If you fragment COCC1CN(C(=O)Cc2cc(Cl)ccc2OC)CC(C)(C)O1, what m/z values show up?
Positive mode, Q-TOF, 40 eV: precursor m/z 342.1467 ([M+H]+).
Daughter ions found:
m=160.134 h=19
m=155.027 h=100
m=128.108 h=7
m=127.032 h=10
m=125.016 h=38
m=110.097 h=3
m=91.055 h=3
m=86.097 h=6
m=84.082 h=10
Ion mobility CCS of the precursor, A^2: 178.2
